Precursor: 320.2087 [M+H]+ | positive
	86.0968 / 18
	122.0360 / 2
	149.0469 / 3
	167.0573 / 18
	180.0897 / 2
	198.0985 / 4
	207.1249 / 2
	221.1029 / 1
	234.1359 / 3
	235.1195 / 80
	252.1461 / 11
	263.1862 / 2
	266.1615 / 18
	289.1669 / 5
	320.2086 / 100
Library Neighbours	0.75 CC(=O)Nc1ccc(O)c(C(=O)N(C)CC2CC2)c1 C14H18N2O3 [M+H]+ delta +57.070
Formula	C16H25N5O2
Precursor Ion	C16H26N5O2+
Fragments	266.1615 C12H20N5O2+, 235.1195 C11H15N4O2+, 167.0573 C6H7N4O2+
Rdbe	7
Groups	amide, urea, pyrazole
Smiles	CN(C(=O)Nc1cnn(CC(=O)NC2CCCC2)c1)C1CCC1
Name	2-(4-{[cyclobutyl(methyl)carbamoyl]amino}-1H-pyrazol-1-yl)-N-cyclopentylacetamide
Instrument	Bruker timsTOF Pro 2
Collision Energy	20 eV
Ccs	189.9
